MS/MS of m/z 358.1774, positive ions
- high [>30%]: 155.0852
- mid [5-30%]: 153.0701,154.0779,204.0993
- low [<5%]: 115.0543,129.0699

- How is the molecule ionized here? [M+H]+
- Monoisotopic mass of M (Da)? 357.1704
- Which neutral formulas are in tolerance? C12H20F5N7 (+0.2 ppm), C15H30F2NO2PS (-0.5 ppm), C22H22F3N (-0.9 ppm), C16H30ClF2NOS (-1.0 ppm), C15H29ClFNO5 (-4.8 ppm); 26 CHNOPSFCl formulas within 5 ppm
- Formula: C22H22F3N
- Main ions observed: 204.0993 C10H13F3N+; 155.0852 C12H11+; 154.0779 C12H10+; 153.0701 C12H9+; 129.0699 C10H9+; 115.0543 C9H7+
- Detected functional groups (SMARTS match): secondary amine, benzene ring, trifluoromethyl
- Structure, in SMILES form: c1ccc2c(C(C)NCCCc3cccc(C(F)(F)F)c3)cccc2c1
- Proposed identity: Cinacalcet
- Instrument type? Orbitrap ID-X
- Collision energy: stepped or merged NCE 15/20/60
